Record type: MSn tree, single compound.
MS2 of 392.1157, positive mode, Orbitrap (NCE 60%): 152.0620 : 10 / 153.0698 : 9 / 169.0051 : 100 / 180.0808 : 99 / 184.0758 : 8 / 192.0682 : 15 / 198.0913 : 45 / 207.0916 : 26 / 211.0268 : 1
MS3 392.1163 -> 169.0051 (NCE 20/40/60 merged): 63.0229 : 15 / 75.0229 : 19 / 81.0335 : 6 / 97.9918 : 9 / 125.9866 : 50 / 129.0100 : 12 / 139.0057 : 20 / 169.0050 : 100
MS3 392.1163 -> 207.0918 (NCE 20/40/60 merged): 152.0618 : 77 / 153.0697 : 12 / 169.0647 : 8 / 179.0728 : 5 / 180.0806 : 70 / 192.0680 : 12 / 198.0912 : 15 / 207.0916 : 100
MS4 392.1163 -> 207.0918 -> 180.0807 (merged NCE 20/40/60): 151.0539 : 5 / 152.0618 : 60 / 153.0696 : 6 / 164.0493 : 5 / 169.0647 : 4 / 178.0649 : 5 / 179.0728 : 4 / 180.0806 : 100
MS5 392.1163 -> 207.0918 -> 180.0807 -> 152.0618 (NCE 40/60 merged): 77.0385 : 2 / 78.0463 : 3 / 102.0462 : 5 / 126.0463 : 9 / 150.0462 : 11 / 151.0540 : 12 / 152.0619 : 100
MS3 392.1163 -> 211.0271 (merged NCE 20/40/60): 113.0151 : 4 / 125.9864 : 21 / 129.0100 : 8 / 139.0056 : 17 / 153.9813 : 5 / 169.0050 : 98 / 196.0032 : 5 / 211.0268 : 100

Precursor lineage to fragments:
C22H19ClN3O2+ -(C14H13N3)-> C8H6ClO2+
C22H19ClN3O2+ -(C8H8ClNO2)-> C14H11N2+ -(CHN)-> C13H10N+ -(CH2N)-> C12H8+
C22H19ClN3O2+ -(C13H11N)-> C9H8ClN2O2+
Fragmented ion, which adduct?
[M+H]+
Q: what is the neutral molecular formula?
C22H18ClN3O2
SMILES:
COc1ccc(Cl)cc1C(=O)NN=Cc1ccc2c(c1)c1ccccc1n2C
